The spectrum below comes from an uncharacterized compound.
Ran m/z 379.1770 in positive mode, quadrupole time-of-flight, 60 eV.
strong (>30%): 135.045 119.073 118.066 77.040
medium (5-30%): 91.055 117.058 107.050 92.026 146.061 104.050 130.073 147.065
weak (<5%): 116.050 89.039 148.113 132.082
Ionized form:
[M+H]+
Formula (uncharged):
C21H22N4O3
Connectivity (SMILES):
c1cc(C)c(NCc2noc(-c3ccc(OC)cc3)n2)cc1C(=O)NC1CC1
